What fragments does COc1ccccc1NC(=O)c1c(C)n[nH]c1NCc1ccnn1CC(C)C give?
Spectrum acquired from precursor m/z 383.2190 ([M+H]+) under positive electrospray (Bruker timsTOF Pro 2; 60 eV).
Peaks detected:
strong (>30%): 81.0454 95.0611 109.0400 136.0511
medium (5-30%): 83.0612 108.0563 124.0513 176.0934
Ion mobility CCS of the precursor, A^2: 200.2
